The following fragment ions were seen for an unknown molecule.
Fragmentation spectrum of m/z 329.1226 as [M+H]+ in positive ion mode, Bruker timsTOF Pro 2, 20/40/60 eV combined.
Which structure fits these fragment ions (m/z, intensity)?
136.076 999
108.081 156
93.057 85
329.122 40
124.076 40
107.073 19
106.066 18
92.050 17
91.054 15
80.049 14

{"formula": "C14H15F3N4O2", "smiles": "Cc1cc(C)c(CNC(=O)Cn2ccc(C(F)(F)F)n2)c(=O)[nH]1"}
